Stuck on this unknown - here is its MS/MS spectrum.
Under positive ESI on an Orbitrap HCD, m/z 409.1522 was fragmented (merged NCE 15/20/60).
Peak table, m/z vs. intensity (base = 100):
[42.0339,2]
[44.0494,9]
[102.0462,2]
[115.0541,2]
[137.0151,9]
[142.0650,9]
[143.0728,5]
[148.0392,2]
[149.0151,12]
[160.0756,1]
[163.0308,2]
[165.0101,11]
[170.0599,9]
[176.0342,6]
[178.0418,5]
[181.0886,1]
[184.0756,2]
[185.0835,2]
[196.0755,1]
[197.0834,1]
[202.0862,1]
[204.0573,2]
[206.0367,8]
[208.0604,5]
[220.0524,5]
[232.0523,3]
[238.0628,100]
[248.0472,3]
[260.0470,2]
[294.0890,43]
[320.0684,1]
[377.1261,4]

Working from [M+H]+: M = 409.1522 - 1.0073 = 408.1449 Da.
Taking C20H25ClN2O5 from the 85 candidates at 5 ppm (-0.7 ppm error, RDBE 9).
Subformula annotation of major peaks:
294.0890 C15H17ClNO3+, loss of C5H9NO2
238.0628 C12H13ClNO2+, loss of C8H13NO3
208.0604 C10H10NO4+, loss of C10H16ClNO
206.0367 C11H9ClNO+, loss of C9H17NO4
170.0599 C11H8NO+, loss of C9H18ClNO4
142.0650 C10H8N+, loss of C10H18ClNO5
44.0494 C2H6N+, loss of C18H20ClNO5
Annotated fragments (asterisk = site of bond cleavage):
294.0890 *C(COCCN)=C(C(=O)OCC)C(*)c1ccccc1Cl
238.0628 *NC(C)=C(C(=O)OC)C(*)c1ccccc1Cl
Final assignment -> Levamlodipine, C20H25ClN2O5, CCOC(=O)C1=C(COCCN)NC(C)=C(C(=O)OC)C1c1ccccc1Cl
Chemical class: Pyridines and derivatives / Hydropyridines
